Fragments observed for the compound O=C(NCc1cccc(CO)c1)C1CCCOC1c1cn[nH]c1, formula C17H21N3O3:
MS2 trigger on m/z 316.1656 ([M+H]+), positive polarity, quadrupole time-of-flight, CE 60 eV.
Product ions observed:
77.039  69
79.055  39
81.045  28
91.055  52
103.055  55
105.070  100
121.065  36
156.069  34
Collision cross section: 169.6
